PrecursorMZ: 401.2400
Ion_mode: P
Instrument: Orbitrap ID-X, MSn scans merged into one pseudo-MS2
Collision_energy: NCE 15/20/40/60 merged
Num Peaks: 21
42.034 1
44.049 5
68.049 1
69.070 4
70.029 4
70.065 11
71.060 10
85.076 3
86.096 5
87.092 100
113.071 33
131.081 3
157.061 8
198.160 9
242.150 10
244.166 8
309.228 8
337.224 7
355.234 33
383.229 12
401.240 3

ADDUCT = [M+H]+
NEUTRAL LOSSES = CH2O2 (formic acid (or H2O + CO)) to 355.234
FORMULA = C18H32N4O6
SMILES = O=C(O)C(NC(=O)N1CCN(C(=O)NC(C(=O)O)C(C)CC)CC1)C(C)CC
